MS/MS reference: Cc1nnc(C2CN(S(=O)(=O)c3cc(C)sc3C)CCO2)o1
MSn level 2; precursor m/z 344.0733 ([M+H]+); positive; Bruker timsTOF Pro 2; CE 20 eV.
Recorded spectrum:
(111.0268, 135)  (111.0558, 34)  (127.0220, 28)  (152.0823, 82)  (168.0774, 84)  (174.9890, 517)  (176.9848, 47)  (232.0399, 169)  (260.0406, 32)  (280.1117, 37)  (344.0737, 1000)
CCS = 172.2
